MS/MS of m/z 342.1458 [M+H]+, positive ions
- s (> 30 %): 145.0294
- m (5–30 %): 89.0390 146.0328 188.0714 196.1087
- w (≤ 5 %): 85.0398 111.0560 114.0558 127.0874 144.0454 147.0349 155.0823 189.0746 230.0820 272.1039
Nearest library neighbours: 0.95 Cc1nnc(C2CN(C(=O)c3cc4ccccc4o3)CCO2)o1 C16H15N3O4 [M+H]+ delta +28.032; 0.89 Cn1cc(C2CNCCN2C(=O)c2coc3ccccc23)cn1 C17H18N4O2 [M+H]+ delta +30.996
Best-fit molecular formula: C18H19N3O4
Peak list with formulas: 230.0820 C13H12NO3+; 196.1087 C9H14N3O2+; 188.0714 C11H10NO2+; 145.0294 C9H5O2+; 144.0454 C9H6NO+; 111.0560 C5H7N2O+; 89.0390 C7H5+
Resolved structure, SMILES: CC(C)c1nnc(C2CN(C(=O)c3cc4ccccc4o3)CCO2)o1
Compound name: 4-(1-benzofuran-2-carbonyl)-2-[5-(propan-2-yl)-1,3,4-oxadiazol-2-yl]morpholine
Which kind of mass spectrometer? Bruker timsTOF Pro 2
Energy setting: 40 eV
CCS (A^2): 182.1
